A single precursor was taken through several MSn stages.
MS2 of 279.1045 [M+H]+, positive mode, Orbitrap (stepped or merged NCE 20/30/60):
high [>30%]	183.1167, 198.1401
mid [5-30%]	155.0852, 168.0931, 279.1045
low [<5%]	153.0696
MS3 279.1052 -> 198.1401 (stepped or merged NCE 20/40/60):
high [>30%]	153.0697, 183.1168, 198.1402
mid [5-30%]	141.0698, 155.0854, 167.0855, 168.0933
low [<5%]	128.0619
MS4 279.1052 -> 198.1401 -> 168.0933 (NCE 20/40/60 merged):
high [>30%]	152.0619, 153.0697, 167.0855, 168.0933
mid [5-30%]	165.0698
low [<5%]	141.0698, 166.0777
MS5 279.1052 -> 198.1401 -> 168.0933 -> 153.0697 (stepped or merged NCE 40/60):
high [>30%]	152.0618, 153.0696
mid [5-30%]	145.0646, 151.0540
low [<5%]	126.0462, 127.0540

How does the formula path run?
C15H19O3S+ -(HO3S)-> C15H18+ -(C2H6)-> C13H12+ -(CH3)-> C12H9+
So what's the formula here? C15H18O3S. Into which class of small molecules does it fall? Prenol lipids / Sesquiterpenoids. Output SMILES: CC(C)c1ccc(C)c2c(S(=O)(=O)O)cc(C)c-2c1. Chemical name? Gualenic acid.
